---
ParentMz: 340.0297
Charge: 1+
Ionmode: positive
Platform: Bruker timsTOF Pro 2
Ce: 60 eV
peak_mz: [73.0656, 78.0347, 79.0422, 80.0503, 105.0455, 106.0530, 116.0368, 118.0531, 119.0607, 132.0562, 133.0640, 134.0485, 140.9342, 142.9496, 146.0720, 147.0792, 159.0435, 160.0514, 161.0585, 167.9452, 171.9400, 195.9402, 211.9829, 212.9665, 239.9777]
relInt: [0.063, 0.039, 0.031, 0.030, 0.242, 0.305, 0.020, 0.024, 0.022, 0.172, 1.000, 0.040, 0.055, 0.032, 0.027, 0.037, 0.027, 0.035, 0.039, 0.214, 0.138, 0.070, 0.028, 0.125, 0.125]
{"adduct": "[M+H]+", "precursor_ion": "C13H15BrN3O3+", "fragments": "239.9777 C8H7BrN3O+, 160.0514 C8H6N3O+, 132.0562 C7H6N3+, 78.0347 C5H4N+, 73.0656 C4H9O+", "formula": "C13H14BrN3O3", "rdbe": "8", "groups": "amide, methoxy, furan, pyrimidine, aryl bromide", "smiles": "CCC(OC)C(=O)Nc1cc(-c2ccc(Br)o2)ncn1"}
